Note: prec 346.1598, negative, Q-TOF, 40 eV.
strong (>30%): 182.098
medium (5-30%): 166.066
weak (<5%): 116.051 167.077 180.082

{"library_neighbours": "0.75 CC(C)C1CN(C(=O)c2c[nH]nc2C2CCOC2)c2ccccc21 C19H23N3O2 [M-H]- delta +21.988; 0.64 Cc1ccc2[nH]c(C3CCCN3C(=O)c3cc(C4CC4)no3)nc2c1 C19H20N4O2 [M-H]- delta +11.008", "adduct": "[M-H]-", "candidate_formulas": "C18H25N3O2S (+0.9 ppm), C17H27ClFNO3 (+2.1 ppm), C15H24ClF2N5 (-5.1 ppm), C18H22FN3O3 (+7.4 ppm), C12H25ClF3N5O (-8.3 ppm); 50 CHNOPSFCl formulas within 10 ppm", "formula": "C18H25N3O2S", "fragments": "182.098 C13H12N-, 180.082 C13H10N-, 166.066 C12H8N-", "groups": "sulfonamide, benzene ring, indole", "name": "N,N-diethyl-4-(2-methyl-1H-indol-3-yl)-1,2,3,6-tetrahydropyridine-1-sulfonamide", "smiles": "CCN(CC)S(=O)(=O)N1CC=C(c2c(C)[nH]c3ccccc23)CC1"}
